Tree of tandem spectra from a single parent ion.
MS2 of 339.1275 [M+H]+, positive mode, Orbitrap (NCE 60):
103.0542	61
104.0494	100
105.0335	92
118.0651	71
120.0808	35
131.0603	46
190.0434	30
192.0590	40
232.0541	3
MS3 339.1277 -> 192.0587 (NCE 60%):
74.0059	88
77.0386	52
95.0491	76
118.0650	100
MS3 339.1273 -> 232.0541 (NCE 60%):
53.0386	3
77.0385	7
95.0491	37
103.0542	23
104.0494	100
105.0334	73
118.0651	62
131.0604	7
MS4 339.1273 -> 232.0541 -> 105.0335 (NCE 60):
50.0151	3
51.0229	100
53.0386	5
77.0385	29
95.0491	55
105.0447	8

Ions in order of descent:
C18H19N4OS+ -(C9H9NO)-> C9H10N3S+
C18H19N4OS+ -(C7H9N)-> C11H10N3OS+ -(C4H5N3S)-> C7H5O+
Molecular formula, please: C18H18N4OS. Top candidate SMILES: Cc1ccc(NC(=O)CSc2nnc(-c3ccccc3)n2C)cc1.
